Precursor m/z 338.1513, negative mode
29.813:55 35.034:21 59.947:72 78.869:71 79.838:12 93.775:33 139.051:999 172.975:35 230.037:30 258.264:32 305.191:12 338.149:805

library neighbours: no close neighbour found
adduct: [M-H]-
neutral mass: 339.1583
candidate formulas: C19H21N3O3 (+0.8 ppm), C12H18FN9O2 (+5.4 ppm), C9H19F6N7 (-6.0 ppm), C17H18FN7 (-6.5 ppm); 45 CHNOPSFCl formulas within 10 ppm
formula: C19H21N3O3
smiles: Cc1noc(C)c1C(=O)NC1CC(=O)N(C2CC2c2ccccc2)C1
instrument: Bruker timsTOF Pro 2
collision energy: 20 eV
ccs: 196.5
